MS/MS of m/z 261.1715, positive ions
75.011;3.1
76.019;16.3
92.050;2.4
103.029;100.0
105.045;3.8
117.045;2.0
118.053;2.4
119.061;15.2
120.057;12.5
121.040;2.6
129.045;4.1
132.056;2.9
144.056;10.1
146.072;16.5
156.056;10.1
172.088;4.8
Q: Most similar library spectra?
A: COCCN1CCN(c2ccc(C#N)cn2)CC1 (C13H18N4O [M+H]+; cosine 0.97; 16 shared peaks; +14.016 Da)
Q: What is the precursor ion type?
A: [M+H]+
Q: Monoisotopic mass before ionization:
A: 260.1637
Q: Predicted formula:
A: C14H20N4O
Q: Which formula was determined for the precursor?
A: C14H21N4O+
Q: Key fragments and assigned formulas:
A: 172.088 C10H10N3+, 156.056 C9H6N3+, 146.072 C8H8N3+, 144.056 C8H6N3+, 120.057 C6H6N3+, 119.061 C7H7N2+, 103.029 C6H3N2+, 76.019 C5H2N+
Q: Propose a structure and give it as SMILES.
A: CCC(CO)N1CCN(c2ccc(C#N)cn2)CC1
Q: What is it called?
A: 6-[4-(1-hydroxybutan-2-yl)piperazin-1-yl]pyridine-3-carbonitrile
Q: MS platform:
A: Bruker timsTOF Pro 2
Q: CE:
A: 60 eV
Q: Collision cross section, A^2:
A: 167.9
